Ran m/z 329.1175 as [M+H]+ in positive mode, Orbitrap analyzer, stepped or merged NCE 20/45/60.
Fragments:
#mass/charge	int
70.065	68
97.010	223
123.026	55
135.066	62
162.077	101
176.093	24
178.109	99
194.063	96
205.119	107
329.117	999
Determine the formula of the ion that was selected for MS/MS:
C15H17N6OS+
Fragment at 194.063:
C10H12NOS+
Best-fit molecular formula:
C15H16N6OS
Compute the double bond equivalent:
11
Candidate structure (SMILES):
O=C(Cc1cccs1)N1CCN(c2cnn3cnnc3c2)CC1
Compound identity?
2-(THIOPHEN-2-YL)-1-(4-{[1,2,4]TRIAZOLO[4,3-B]PYRIDAZIN-7-YL}PIPERAZIN-1-YL)ETHAN-1-ONE
